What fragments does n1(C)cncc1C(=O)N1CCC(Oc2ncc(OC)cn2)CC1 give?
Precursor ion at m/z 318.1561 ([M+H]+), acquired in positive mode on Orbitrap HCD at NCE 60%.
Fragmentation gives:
67.0538 6 C5H7+
81.0443 6 C4H5N2+
95.0599 3 C5H7N2+
109.0391 100 C5H5N2O+
127.0497 12 C5H7N2O2+
138.0657 12 C6H8N3O+
192.1128 3 C10H14N3O+
